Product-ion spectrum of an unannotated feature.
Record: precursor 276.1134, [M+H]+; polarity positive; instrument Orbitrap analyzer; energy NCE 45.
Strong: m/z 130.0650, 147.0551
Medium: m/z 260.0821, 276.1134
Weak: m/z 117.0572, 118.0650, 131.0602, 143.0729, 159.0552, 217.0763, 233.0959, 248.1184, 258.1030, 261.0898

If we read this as [M+H]+, the neutral should be 276.1134 - 1.0073 = 275.1061 Da.
At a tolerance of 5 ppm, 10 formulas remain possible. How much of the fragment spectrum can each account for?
C17H13N3O +1.0 ppm, 100%
C7H11F2N9O +2.4 ppm, 100%
C14H14FN3O2 -3.2 ppm, 92%
Candidate C17H13N3O preferred (+1.0 ppm, RDBE 13); candidates such as C7H11F2N9O achieve the same coverage only with more heteroatom kinds.
Peak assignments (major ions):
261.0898 C16H11N3O+, loss of a methyl radical (CH3)
260.0821 C16H10N3O+, loss of CH4
147.0551 C8H7N2O+, loss of C9H7N
143.0729 C10H9N+, loss of C7H5N2O
130.0650 C9H8N+, loss of C8H6N2O; indolylmethyl (quinolinium)
Rough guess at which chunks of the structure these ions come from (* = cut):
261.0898 *n1cc(C=C2C(=O)Nc3cccnc32)c2ccccc21
260.0821 *n1cc(C=C2C(=O)Nc3cccnc32)c2ccccc21
147.0551 *C=C1C(=O)Nc2cccnc21
130.0650 *c1cn(C)c2ccccc12
We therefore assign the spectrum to Cn1cc(C=C2C(=O)Nc3cccnc32)c2ccccc21, a compound of formula C17H13N3O.
